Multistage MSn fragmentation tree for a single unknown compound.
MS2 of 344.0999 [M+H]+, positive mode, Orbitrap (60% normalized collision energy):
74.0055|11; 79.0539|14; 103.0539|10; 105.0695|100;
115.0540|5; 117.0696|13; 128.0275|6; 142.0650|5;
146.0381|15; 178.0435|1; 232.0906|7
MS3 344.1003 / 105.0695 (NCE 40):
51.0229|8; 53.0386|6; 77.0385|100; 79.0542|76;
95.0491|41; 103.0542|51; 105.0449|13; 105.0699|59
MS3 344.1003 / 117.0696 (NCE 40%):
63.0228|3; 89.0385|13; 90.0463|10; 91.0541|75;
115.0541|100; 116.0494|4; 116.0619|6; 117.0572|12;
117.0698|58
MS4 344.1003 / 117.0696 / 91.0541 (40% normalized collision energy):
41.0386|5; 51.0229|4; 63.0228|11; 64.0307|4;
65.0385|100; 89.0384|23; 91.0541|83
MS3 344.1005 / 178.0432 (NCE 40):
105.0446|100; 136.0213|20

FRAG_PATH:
C16H18N5S2+, minus C8H9N5S2 gives C8H9+
FORMULA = C16H17N5S2
SMILES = CSc1nnc(CSc2ncccn2)n1CCc1ccccc1
